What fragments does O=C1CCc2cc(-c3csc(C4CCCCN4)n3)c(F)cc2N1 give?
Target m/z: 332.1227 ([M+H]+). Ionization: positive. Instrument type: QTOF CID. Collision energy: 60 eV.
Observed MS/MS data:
84.081 / 100; 130.066 / 10; 150.072 / 6; 158.060 / 12; 160.022 / 7; 161.064 / 8; 166.013 / 6; 174.038 / 17; 178.067 / 18; 180.028 / 22; 187.032 / 17; 189.059 / 8; 193.024 / 12; 195.039 / 16; 201.048 / 8; 202.032 / 19; 207.040 / 21; 222.038 / 6; 229.043 / 7; 249.049 / 26
Ion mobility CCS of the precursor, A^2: 184.2
